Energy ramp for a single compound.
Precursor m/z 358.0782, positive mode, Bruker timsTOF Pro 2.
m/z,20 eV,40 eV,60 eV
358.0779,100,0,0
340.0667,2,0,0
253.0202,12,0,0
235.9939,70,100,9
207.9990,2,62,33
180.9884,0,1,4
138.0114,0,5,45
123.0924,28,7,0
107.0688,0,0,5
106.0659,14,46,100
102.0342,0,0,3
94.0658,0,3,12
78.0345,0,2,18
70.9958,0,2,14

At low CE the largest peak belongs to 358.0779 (C18H17ClN3OS+); by high CE, 106.0659 (C7H8N+) is largest.
1. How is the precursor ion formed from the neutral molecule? [M+H]+
2. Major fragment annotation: 253.0202 C11H10ClN2OS+, 235.9939 C11H7ClNOS+, 207.9990 C10H7ClNS+, 123.0924 C7H11N2+, 106.0659 C7H8N+, 94.0658 C6H8N+, 78.0345 C5H4N+
3. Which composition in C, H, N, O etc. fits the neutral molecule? C18H16ClN3OS
4. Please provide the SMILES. O=C(Cc1csc(-c2ccccc2Cl)n1)NCCc1ccccn1
